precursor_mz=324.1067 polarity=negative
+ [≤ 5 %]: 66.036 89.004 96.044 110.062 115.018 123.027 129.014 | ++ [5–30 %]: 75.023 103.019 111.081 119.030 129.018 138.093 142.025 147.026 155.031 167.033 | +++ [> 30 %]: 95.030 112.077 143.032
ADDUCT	[M-H]-
FORMULA	C16H17F2NO4
SMILES	N(C(=O)C1(C(=O)O)CCCC1)C1COc2c(F)cc(F)cc2C1
NAME	1-[(6,8-difluoro-3,4-dihydro-2H-1-benzopyran-3-yl)carbamoyl]cyclopentane-1-carboxylic acid
INSTRUMENT	Bruker timsTOF Pro 2
COLLISION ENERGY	60 eV
CCS	176.6
